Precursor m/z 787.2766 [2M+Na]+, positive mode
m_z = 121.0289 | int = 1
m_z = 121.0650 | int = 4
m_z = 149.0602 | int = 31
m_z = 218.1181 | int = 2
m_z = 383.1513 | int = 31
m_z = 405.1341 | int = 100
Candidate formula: C20H19FN4O3. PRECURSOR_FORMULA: C40H38F2N8NaO6+. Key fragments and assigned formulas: 149.0602 C9H9O2+; 121.0650 C8H9O+. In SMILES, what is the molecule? CCOc1ccccc1C(=O)N1CCCC1c1nc(-c2ccc(F)cn2)no1. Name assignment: 2-{5-[1-(2-ethoxybenzoyl)pyrrolidin-2-yl]-1,2,4-oxadiazol-3-yl}-5-fluoropyridine. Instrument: Bruker timsTOF Pro 2. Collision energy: 20/40/60 eV combined. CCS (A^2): 256.8.
